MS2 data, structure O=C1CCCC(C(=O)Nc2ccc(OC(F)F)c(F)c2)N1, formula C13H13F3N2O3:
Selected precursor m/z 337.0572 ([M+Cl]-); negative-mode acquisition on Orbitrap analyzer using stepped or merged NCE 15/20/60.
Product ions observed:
* 301.081  100
* 176.032  16
* 156.026  10
* 152.015  15
* 136.020  3
* 125.028  16
* 96.045  4
* 41.998  4
